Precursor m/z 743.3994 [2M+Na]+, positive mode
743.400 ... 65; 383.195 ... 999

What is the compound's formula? C20H28N2O4. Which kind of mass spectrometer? Bruker timsTOF Pro 2. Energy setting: 20 eV. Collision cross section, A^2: 269.1.
